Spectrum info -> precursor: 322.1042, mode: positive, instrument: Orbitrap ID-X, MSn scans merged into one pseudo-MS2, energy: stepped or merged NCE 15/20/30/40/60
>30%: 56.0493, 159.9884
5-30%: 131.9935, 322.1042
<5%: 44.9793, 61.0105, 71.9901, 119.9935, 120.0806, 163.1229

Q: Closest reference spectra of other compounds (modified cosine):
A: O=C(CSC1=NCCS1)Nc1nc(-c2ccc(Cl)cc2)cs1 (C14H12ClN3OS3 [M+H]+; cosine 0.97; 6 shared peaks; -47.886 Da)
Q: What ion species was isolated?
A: [M+H]+
Q: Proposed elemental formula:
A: C15H19N3OS2
Q: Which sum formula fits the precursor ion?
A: C15H20N3OS2+
Q: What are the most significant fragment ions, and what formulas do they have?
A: 159.9884 C5H6NOS2+, 131.9935 C4H6NS2+, 56.0493 C3H6N+
Q: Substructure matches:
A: amide, aniline nitrogen, thioether, benzene ring, piperazine
Q: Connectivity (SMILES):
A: O=C(CSC1=NCCS1)N1CCN(c2ccccc2)CC1
